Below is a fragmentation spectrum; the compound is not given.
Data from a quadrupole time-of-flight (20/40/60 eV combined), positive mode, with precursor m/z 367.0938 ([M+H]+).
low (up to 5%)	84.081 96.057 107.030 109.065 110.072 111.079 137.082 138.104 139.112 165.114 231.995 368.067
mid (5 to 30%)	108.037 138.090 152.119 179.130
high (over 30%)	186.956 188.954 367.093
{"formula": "C16H20BrFN4", "groups": "tertiary amine, benzene ring, aryl fluoride, aryl bromide", "smiles": "CC(C)Cc1nnc2n1CCN(Cc1ccc(F)c(Br)c1)C2"}
